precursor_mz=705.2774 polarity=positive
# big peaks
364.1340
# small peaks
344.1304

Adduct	[2M+Na]+
Formula	C17H21F2NO4
Instrument	Bruker timsTOF Pro 2
Collision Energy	60 eV
Ccs	257.3
